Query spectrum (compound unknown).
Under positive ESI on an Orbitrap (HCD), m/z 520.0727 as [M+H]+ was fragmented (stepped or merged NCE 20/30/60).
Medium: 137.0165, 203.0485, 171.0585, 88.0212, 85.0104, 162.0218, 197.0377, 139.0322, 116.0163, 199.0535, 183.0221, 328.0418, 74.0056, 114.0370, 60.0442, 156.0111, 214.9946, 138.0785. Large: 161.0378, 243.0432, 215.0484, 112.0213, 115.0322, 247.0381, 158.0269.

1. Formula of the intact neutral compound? C16H21N7O7S3
2. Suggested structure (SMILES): O(C)C1(NC(=O)CSCC(N)C(=O)O)C(=O)N2C(C(=O)O)=C(CSc3nnnn3C)CSC21
3. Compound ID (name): Cefminox
